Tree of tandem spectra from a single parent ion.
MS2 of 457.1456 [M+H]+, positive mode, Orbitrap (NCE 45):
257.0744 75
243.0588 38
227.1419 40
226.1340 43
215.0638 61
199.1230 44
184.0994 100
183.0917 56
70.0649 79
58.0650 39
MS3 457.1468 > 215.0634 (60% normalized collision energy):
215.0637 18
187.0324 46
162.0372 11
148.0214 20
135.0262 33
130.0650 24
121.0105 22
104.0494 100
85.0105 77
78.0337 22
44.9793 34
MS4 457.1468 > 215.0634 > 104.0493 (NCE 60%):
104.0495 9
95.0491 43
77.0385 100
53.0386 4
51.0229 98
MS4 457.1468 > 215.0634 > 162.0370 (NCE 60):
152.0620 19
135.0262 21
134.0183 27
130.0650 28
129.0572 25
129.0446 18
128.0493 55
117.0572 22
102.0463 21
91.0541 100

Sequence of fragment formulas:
C23H26ClN4O2S+ -(C11H15ClN2O2)-> C12H11N2S+ -(C5H5NS)-> C7H6N+
C23H26ClN4O2S+ -(C11H15ClN2O2)-> C12H11N2S+ -(C3H3N)-> C9H8NS+
Q: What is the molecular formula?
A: C23H25ClN4O2S
Q: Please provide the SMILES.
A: COc1ccc(NC(=O)CSC2=NC3(CCN(C)CC3)N=C2c2ccccc2)cc1Cl
